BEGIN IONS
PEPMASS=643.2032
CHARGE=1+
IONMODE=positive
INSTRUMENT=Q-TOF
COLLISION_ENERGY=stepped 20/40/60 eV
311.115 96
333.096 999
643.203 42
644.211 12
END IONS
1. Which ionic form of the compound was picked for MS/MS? [2M+Na]+
2. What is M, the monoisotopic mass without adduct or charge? 310.1066
3. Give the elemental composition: C16H14N4O3
4. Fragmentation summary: 333.096 C16H14N4NaO3+
